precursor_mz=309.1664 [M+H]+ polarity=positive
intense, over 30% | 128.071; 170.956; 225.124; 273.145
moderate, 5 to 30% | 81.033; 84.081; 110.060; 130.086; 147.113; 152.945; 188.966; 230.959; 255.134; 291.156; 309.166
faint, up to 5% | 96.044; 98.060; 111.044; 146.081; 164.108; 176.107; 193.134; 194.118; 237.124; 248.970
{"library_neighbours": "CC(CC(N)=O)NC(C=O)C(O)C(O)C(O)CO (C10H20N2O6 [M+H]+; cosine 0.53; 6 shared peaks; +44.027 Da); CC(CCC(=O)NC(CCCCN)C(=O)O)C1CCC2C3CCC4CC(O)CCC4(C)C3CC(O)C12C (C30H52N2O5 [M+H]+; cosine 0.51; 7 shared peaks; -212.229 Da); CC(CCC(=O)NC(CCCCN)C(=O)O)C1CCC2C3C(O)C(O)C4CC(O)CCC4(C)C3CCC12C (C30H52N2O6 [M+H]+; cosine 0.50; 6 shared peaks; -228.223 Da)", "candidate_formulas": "C18H22F2O2 (+1.1 ppm), C12H24N2O7 (+2.5 ppm), C21H21FO (+4.8 ppm); 12 CHNOPSFCl formulas within 5 ppm", "formula": "C12H24N2O7", "precursor_ion": "C12H25N2O7+", "class": "Carboxylic acids and derivatives / Amino acids, peptides, and analogues", "np_class": "Carbohydrates / Aminosugars and aminoglycosides / Aminosugars", "name": "fructosyl-lysine", "smiles": "NC(CCCCNCC(=O)C(O)C(O)C(O)CO)C(=O)O", "reported_from": "Escherichia coli", "instrument": "Orbitrap ID-X", "collision_energy": "20% (normalized)"}
